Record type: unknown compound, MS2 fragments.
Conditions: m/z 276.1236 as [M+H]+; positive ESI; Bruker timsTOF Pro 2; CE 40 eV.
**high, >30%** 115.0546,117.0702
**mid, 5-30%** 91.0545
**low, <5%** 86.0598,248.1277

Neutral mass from [M+H]+: 276.1236 - 1.0073 = 275.1163 Da.
Elemental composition C15H17NO4 (+2.1 ppm, RDBE 8), picked from 18 formulas within 10 ppm.
Given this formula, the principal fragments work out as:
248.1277 C14H18NO3+, loss of carbon monoxide (CO)
117.0702 C9H9+, loss of C6H9NO4
115.0546 C9H7+, loss of C6H11NO4
91.0545 C7H7+, loss of C8H11NO4
Annotated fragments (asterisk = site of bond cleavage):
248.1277 *CN(CC(*)C(=O)O)C(=O)C1(c2ccccc2)CC1
117.0702 *C1(c2ccccc2)CC1
115.0546 *C1(c2ccccc2)CC1
Verdict: O=C(O)C1CN(C(=O)C2(c3ccccc3)CC2)CCO1 (formula C15H17NO4).
